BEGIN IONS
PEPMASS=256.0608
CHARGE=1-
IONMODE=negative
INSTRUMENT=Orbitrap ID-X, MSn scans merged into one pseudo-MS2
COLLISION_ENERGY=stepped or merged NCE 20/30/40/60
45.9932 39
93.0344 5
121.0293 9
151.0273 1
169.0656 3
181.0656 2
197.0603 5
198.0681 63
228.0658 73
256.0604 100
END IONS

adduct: [M-H]-
neutral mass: 257.0688
formula: C14H11NO4
neutral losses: CO (carbon monoxide) to 228.0658
groups: aldehyde; phenol; nitro; benzene ring
smiles: c1ccccc1Cc1cc(C=O)c(O)c([N+](=O)[O-])c1
